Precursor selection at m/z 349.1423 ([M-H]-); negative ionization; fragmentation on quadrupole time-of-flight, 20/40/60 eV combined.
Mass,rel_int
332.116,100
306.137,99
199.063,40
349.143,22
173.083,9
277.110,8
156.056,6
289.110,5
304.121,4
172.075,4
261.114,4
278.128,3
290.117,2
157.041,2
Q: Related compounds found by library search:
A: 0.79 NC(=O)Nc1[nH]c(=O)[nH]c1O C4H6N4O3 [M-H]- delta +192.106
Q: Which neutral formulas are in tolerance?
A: C15H27O7P (+0.4 ppm), C18H18N6O2 (+1.3 ppm), C8H25ClFN8O2P (-4.3 ppm), C20H24F2OS (-5.8 ppm), C15H19F5N4 (-9.7 ppm); 72 CHNOPSFCl formulas within 10 ppm
Q: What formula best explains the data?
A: C18H18N6O2
Q: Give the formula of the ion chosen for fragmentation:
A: C18H17N6O2-
Q: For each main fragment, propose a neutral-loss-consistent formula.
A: 332.116 C18H14N5O2-, 306.137 C17H16N5O-, 304.121 C17H14N5O-, 289.110 C17H13N4O-, 277.110 C16H13N4O-, 199.063 C10H7N4O-, 173.083 C9H9N4-, 156.056 C9H6N3-
Q: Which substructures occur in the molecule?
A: amide; urea; benzene ring
Q: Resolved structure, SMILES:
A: Cc1nc(-c2cccc(NC(=O)c3ccc(CNC(N)=O)cc3)c2)n[nH]1
Q: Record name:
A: 4-[(carbamoylamino)methyl]-N-[3-(5-methyl-1H-1,2,4-triazol-3-yl)phenyl]benzamide
